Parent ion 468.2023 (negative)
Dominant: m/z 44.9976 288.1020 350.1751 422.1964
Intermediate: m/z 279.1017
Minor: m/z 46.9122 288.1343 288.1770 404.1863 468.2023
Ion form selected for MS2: [M+HCOO]-. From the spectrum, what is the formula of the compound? C25H29NO5. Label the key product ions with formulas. 422.1964 C25H28NO5-; 350.1751 C22H24NO3-; 288.1020 C19H14NO2-. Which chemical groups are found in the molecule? amide; methoxy; benzene ring. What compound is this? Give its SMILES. COCCCNC(=O)C(C)Oc1cc(C)cc2oc(=O)c(Cc3ccccc3)c(C)c12. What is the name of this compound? 2-[(3-benzyl-4,7-dimethyl-2-oxo-2H-chromen-5-yl)oxy]-N-(3-methoxypropyl)propanamide. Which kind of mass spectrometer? Orbitrap ID-X. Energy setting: NCE 15.
